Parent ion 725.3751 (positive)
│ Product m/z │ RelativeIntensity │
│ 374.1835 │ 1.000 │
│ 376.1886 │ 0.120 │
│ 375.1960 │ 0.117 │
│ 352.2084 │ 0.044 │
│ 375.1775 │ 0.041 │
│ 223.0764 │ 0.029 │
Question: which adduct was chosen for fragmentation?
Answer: [2M+Na]+
Question: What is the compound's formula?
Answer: C21H25N3O2
Question: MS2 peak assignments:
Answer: 374.1835 C21H25N3NaO2+
Question: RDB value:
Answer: 11
Question: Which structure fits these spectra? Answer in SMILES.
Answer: CN(C)C(C(=O)NC1CCN(Cc2ccccc2)C1=O)c1ccccc1
Question: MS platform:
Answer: Bruker timsTOF Pro 2
Question: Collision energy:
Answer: 40 eV
